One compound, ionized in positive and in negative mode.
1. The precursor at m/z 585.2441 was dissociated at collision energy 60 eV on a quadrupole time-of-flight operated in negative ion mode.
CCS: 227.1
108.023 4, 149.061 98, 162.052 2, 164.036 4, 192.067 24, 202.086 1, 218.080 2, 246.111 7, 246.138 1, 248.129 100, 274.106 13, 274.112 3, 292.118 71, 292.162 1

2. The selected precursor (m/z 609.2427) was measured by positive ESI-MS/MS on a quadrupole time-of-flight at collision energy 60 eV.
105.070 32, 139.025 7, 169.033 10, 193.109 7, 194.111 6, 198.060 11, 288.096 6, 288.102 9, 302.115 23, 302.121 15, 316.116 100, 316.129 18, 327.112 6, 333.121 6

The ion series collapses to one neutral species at 293.1257 from 585.2441 as [2M-H]-, 293.1267 from 609.2427 as [2M+Na]+.
- Best-fit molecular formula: C15H19NO5
- Annotate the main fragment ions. from the [2M+Na]+ precursor, 316.116 C15H19NNaO5+; 105.070 C8H9+
- Structure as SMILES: CC(CNC(=O)c1ccc2c(c1)OCCCO2)CC(=O)O
